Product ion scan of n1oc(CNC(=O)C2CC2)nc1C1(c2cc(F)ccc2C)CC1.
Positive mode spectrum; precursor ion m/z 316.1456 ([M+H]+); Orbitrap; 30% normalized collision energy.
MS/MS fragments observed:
69.0331 100 C4H5O+
191.0975 45 C11H12FN2+
98.0596 14 C5H8NO+
149.0759 10 C10H10F+
164.0868 9
154.0605 9 C6H8N3O2+
133.0643 5
174.0713 4
41.0385 4 C3H5+
